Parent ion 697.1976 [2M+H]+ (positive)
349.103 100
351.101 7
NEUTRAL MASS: 348.0944
FORMULA: C17H17FN2O3S
INSTRUMENT: Bruker timsTOF Pro 2
COLLISION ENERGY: 20 eV
CCS: 239.1
